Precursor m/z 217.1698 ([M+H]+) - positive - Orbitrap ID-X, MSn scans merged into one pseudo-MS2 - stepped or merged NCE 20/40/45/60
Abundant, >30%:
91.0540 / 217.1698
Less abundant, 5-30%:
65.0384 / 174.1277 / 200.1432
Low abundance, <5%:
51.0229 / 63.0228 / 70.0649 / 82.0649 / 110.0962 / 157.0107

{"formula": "C14H20N2", "groups": "primary amine, tertiary amine, benzene ring, piperidine, pyrrolidine", "smiles": "C1CC2CC(N)CC1N2Cc1ccccc1"}
